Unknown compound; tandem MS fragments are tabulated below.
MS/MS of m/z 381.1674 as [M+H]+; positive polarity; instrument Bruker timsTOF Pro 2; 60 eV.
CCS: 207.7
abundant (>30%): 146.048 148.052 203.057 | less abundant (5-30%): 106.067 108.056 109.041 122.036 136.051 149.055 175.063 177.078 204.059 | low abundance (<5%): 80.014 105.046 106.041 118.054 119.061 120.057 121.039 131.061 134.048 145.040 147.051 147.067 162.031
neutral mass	380.1597
precursor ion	C19H21N6O3+
formula	C19H20N6O3
smiles	CCC(=O)Nc1ccc(C)c(NC(=O)c2cnn(-c3ccc(=O)[nH]n3)c2C)c1
